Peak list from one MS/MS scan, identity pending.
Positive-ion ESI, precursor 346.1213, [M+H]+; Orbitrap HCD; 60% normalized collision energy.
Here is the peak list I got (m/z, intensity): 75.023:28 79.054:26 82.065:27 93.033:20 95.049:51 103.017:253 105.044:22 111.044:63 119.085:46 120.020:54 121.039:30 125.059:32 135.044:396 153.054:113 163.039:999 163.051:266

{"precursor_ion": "C17H20N3O3S+", "formula": "C17H19N3O3S", "rdbe": "10", "groups": "ester, amide, methoxy, benzene ring, piperidine", "smiles": "COC(=O)c1ccc(C(=O)N2CCC(c3nnc(C)s3)CC2)cc1"}
